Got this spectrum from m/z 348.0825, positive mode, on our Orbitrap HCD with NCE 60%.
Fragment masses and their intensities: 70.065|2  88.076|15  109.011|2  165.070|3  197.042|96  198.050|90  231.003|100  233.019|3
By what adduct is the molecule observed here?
[M+H]+
Theoretical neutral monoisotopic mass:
347.0747
Identify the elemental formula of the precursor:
C18H19ClNO2S+
Note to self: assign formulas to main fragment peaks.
233.019 C13H10ClS+; 231.003 C13H8ClS+; 198.050 C13H10S+; 197.042 C13H9S+; 88.076 C4H10NO+
Looking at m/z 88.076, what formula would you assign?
C4H10NO+
Seeing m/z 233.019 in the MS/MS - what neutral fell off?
C5H9NO2
What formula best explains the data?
C18H18ClNO2S
RDB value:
10
Which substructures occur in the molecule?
amide; benzene ring; morpholine; aryl chloride
Assigned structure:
O=C(Cc1cc(Cl)ccc1Sc1ccccc1)N1CCOCC1
